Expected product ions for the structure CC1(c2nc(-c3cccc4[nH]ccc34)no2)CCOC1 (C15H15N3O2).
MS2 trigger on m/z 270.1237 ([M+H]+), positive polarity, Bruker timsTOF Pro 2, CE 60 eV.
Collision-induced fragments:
strong (>30%): 89.0391 116.0498 129.0448
medium (5-30%): 102.0340 104.0492 143.0627 155.0600 182.0848
